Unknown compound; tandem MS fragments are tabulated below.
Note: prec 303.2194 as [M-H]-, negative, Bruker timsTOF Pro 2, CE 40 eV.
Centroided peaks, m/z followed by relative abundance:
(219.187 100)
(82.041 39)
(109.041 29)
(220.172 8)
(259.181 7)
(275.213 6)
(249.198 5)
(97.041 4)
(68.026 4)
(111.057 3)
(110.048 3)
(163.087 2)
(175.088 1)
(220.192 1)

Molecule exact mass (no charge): 304.2263
Annotate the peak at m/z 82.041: C3H4N3-
What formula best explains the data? C17H28N4O
From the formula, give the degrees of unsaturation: 6
Please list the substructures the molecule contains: amide
Assigned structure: O=C(Cn1ccnn1)NCC1(C2CCCCC2)CCCCC1
